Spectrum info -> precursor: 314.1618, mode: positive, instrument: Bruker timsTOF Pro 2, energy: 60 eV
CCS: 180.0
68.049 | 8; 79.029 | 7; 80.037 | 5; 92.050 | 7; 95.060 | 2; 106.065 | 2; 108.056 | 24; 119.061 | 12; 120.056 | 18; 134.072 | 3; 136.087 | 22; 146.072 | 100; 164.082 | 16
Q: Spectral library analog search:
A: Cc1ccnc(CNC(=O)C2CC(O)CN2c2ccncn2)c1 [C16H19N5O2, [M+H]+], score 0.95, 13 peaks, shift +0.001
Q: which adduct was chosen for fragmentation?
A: [M+H]+
Q: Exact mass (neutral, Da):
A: 313.1539
Q: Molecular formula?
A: C16H19N5O2
Q: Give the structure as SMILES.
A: c1cncnc1N1CC(O)CC1C(=O)NCc1ccc(C)cn1
